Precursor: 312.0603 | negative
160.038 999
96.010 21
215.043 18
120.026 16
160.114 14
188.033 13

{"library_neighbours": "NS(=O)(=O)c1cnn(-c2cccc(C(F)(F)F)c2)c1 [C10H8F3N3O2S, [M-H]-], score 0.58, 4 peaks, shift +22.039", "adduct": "[M-H]-", "formula": "C13H10F3N3O3", "smiles": "O=C(Cn1[nH]c(=O)ccc1=O)Nc1cccc(C(F)(F)F)c1", "instrument": "Bruker timsTOF Pro 2", "collision_energy": "40 eV", "ccs": "165.9"}
